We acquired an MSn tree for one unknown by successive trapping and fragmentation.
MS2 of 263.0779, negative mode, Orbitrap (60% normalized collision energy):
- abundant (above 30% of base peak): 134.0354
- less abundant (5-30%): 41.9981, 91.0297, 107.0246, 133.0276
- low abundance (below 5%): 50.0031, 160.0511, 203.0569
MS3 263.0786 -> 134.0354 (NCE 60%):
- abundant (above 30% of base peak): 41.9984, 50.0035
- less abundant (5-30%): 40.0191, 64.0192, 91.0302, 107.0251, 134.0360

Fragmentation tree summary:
C11H11N4O4- -(C5H7NO3)-> C6H4N3O-
ADDUCT: [M-H]-
FORMULA: C11H12N4O4
NAME: methyl (2S)-2-({2-oxo-1H,2H,3H-imidazo[4,5-b]pyridin-5-yl}formamido)propanoate
SMILES: COC(=O)C(C)NC(=O)c1ccc2[nH]c(=O)[nH]c2n1
